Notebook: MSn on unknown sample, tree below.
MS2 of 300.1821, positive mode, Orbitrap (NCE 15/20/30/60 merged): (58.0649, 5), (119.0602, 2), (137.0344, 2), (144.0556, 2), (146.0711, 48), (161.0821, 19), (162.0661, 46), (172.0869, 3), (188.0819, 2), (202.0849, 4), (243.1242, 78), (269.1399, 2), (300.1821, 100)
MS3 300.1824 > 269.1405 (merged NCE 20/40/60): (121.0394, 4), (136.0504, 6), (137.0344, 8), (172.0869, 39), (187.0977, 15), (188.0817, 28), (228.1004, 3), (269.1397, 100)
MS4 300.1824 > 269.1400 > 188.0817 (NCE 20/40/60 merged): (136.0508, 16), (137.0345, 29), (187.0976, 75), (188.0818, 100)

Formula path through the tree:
C16H22N5O+ -(CH5N)-> C15H17N4O+ -(C5H7N)-> C10H10N3O+
The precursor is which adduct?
[M+H]+
Which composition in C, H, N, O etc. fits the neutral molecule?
C16H21N5O
Elucidated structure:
CN1CCN(c2ccc(-c3noc(CC4CC4)n3)cn2)CC1
